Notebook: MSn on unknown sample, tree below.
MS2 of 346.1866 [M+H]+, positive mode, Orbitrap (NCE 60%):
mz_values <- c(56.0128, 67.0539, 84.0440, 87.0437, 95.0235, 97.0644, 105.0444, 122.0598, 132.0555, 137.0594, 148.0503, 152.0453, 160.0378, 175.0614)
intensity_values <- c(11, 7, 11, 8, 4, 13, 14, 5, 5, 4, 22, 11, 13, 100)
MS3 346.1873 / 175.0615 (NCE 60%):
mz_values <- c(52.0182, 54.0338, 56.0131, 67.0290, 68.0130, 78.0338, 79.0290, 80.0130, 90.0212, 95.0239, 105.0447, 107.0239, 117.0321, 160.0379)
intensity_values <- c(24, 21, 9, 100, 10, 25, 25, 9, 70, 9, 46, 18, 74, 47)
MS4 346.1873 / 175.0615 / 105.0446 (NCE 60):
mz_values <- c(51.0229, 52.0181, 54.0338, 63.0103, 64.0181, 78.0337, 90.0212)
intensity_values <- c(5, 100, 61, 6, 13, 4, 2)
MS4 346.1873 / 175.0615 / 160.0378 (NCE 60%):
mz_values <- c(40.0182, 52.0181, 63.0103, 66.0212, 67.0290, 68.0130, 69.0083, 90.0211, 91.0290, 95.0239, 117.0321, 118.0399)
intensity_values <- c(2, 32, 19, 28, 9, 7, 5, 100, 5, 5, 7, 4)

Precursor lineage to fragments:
C17H24N5O3+, minus C9H17NO2 gives C8H7N4O+, minus C2H2N2O gives C6H5N2+
C17H24N5O3+, minus C9H17NO2 gives C8H7N4O+, minus CH3 gives C7H4N4O+
Question: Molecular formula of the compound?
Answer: C17H23N5O3
Question: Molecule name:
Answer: 2-methyl-N-{2-methylpyrazolo[1,5-a]pyrimidin-7-yl}-1,9-dioxa-4-azaspiro[5.5]undecane-4-carboxamide
Question: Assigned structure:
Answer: Cc1cc2nccc(NC(=O)N3CC(C)OC4(CCOCC4)C3)n2n1
